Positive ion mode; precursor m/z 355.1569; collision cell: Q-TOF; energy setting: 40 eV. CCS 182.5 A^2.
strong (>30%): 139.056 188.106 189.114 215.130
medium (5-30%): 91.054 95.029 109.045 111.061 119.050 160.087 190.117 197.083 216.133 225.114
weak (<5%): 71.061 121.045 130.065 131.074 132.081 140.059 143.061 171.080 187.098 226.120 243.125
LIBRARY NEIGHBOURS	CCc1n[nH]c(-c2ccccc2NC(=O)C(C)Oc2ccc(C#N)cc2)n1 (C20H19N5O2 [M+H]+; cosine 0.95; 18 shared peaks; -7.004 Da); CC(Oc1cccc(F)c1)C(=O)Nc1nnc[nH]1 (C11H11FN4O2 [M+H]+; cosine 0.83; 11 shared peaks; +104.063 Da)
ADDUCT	[M+H]+
CANDIDATE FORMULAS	C20H23N2O2P (-0.3 ppm), C19H19FN4O2 (+1.2 ppm), C16H23ClF4N2 (+2.9 ppm); 67 CHNOPSFCl formulas within 10 ppm
FORMULA	C19H19FN4O2
FRAGMENTS	225.114 C13H13N4+; 189.114 C10H13N4+; 160.087 C9H10N3+; 139.056 C8H8FO+; 111.061 C7H8F+; 109.045 C7H6F+; 95.029 C6H4F+; 91.054 C7H7+
DIAGNOSTIC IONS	109.045 = fluorobenzyl
GROUPS	amide; benzene ring; aryl fluoride
SMILES	c1(F)ccccc1OC(C)C(=O)Nc1ccccc1-c1n[nH]c(CC)n1
